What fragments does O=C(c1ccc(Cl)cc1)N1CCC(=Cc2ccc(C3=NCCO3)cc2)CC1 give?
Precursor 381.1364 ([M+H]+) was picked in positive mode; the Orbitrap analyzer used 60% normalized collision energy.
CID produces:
strong (>30%): 138.9945 183.0807
medium (5-30%): 153.0699 154.0778 155.0855 212.1074 226.1232
weak (<5%): 115.0542 129.0101 129.0698 171.0805 173.0963
